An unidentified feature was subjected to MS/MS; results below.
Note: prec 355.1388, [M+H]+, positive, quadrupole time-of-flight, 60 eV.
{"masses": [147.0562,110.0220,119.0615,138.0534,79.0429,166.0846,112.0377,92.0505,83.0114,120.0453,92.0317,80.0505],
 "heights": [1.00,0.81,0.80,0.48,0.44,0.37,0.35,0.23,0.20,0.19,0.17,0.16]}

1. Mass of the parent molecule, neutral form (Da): 354.1304
2. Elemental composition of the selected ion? C16H18F3N4O2+
3. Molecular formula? C16H17F3N4O2
4. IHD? 9
5. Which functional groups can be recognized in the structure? amide; tertiary amine; pyridine; piperidine; trifluoromethyl
6. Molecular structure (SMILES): O=C(NC1CCN(CC(F)(F)F)CC1)c1cc(-c2ccncc2)on1
